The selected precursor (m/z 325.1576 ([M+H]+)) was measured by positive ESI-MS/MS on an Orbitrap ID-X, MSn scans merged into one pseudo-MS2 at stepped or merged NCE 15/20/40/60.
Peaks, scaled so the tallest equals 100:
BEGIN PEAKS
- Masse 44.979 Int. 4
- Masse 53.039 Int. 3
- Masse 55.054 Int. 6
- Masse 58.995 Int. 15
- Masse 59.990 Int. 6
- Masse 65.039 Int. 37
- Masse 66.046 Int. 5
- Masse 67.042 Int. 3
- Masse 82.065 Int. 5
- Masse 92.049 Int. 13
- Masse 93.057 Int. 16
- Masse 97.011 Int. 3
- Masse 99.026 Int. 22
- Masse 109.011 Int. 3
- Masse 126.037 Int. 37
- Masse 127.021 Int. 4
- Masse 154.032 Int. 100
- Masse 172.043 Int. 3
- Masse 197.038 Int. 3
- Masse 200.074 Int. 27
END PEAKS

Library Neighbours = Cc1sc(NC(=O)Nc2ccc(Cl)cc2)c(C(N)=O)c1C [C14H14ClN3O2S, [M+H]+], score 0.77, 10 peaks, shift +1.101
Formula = C16H24N2O3S
Fragments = 200.074 C9H14NO2S+; 154.032 C7H8NOS+; 126.037 C6H8NS+; 93.057 C6H7N+; 92.049 C6H6N+; 82.065 C5H8N+; 65.039 C5H5+; 55.054 C4H7+
Smiles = CCOC(=O)c1c(NC(=O)NC2CCCCC2)sc(C)c1C
Name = ethyl 2-{[(cyclohexylamino)carbonyl]amino}-4,5-dimethyl-3-thiophenecarboxylate
